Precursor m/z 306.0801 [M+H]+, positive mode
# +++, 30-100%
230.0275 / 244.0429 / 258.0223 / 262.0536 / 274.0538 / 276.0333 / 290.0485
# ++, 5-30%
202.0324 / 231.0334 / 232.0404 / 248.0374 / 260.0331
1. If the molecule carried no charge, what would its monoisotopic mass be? 305.0722
2. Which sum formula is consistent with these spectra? C15H15NO4S
3. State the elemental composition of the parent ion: C15H16NO4S+
4. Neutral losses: CH4O (methanol) to 274.0538
5. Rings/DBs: 9
6. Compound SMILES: COC(=O)c1cnc(C=Cc2ccc(OC)c(OC)c2)s1
7. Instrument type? Bruker timsTOF Pro 2
8. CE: 40 eV
9. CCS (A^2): 175.5
